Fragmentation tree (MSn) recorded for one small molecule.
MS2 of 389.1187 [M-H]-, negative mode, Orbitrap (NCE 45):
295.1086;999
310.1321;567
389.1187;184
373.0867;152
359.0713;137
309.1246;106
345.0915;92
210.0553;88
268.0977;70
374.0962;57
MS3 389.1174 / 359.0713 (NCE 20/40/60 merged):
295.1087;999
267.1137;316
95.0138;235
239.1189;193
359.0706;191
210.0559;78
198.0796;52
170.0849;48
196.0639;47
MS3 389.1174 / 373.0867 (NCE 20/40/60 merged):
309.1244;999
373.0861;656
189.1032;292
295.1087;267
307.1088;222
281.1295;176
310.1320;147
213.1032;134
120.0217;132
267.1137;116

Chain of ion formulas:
C19H21N2O5S-, minus C2H6 gives C17H15N2O5S-
C19H21N2O5S-, minus CH4 gives C18H17N2O5S-
1. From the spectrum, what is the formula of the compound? C19H22N2O5S
2. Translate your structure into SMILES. COc1ccc(S(=O)(=O)Nc2ccc(N3CCCC3=O)c(C)c2)cc1OC
